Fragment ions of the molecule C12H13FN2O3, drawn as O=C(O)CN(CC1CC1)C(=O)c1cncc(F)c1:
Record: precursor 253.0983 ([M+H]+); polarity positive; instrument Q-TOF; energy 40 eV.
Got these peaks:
96.0245 14% <C5H3FN+>
97.0321 15% <C5H4FN+>
98.0403 26% <C5H5FN+>
125.0511 15% <C6H6FN2+>
126.0353 35% <C6H5FNO+>
135.0354 13% <C7H4FN2+>
142.0302 6%
153.0461 100% <C7H6FN2O+>
Collision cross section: 158.7
